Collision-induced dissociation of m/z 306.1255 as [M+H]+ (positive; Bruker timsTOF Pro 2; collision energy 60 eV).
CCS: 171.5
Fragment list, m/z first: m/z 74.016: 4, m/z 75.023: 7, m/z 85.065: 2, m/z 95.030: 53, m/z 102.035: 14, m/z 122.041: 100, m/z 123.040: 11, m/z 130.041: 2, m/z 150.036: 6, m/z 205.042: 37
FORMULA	C15H16FN3O3
SMILES	O=C(NCC1CCCO1)c1nn(-c2ccccc2F)cc1O
